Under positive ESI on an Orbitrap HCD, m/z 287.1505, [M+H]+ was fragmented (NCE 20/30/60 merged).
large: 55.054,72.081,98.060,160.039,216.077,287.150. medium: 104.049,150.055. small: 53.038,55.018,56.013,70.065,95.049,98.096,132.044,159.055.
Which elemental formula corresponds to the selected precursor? C15H19N4O2+. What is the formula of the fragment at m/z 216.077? C11H10N3O2+. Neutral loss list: C4H9N (pyrrolidine) to 216.077. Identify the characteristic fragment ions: 70.065 = pyrrolinium (proline/pyrrolidine immonium). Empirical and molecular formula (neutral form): C15H18N4O2. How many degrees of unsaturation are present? 9. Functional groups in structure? urea, benzene ring, pyrrolidine. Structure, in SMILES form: Cc1noc(-c2ccc(C)c(NC(=O)N3CCCC3)c2)n1.
